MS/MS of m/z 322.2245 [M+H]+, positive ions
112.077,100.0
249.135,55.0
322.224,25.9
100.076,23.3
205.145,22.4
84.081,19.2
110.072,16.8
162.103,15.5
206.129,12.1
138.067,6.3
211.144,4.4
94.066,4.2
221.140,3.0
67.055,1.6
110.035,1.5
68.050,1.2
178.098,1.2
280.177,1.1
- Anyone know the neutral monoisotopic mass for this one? 321.2165
- What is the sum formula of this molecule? C16H27N5O2
- Which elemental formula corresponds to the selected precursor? C16H28N5O2+
- Are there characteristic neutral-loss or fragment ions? 84.081 = tetrahydropyridinium (piperidine type)
- Structure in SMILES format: CCn1cc(NC(=O)C2CCN(C(=O)N(C)C(C)C)CC2)cn1
- Instrument: Bruker timsTOF Pro 2
- Which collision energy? stepped 20/40/60 eV
- CCS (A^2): 181.9
